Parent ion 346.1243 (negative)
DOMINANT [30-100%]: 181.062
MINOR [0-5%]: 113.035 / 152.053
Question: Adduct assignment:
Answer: [M-H]-
Question: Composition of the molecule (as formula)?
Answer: C17H21N3O3S
Question: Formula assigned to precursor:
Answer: C17H20N3O3S-
Question: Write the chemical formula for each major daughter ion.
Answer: 181.062 C8H9N2O3-; 152.053 C8H10NS-
Question: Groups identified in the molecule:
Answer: amide; furan; thiazole
Question: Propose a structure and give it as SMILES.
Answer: C(C)(NC(=O)c1ccoc1)C(=O)NCCc1nc2c(s1)CCCC2
Question: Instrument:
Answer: Bruker timsTOF Pro 2
Question: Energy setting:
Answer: 20 eV
Question: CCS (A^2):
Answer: 190.9
